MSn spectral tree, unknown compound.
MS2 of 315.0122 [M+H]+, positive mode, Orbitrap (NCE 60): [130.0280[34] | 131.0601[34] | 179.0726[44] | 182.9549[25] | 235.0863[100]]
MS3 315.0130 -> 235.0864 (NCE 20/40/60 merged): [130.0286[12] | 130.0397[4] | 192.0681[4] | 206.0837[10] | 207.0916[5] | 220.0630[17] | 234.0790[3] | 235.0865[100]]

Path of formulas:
C15H12BrN2O+ -(BrH)-> C15H11N2O+
Based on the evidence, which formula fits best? C15H11BrN2O. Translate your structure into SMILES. Cn1nc(-c2ccc(Br)cc2)c2ccccc2c1=O.
